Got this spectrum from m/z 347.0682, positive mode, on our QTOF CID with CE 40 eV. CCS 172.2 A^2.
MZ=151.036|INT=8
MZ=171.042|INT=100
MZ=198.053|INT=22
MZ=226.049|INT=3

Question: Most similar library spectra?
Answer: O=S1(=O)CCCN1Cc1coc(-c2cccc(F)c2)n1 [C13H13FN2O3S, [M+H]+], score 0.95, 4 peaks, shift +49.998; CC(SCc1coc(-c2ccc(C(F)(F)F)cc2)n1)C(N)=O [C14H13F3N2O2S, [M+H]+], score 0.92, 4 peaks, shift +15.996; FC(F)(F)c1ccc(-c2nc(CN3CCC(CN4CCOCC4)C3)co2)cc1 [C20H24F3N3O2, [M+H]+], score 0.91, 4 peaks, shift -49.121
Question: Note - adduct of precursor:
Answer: [M+H]+
Question: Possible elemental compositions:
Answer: C9H17ClF2N6S2 (-1.0 ppm), C14H13F3N2O3S (+3.0 ppm), C19H11ClN4O (-3.5 ppm), C10H20FN2O4PS2 (+6.7 ppm), C10H17Cl2F5N2O (-8.3 ppm); 124 CHNOPSFCl formulas within 10 ppm
Question: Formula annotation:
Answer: C14H13F3N2O3S
Question: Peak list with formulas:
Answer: 198.053 C10H7F3N+
Question: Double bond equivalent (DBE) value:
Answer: 8
Question: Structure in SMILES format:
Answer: O=S1(=O)CCCN1Cc1coc(-c2ccc(C(F)(F)F)cc2)n1
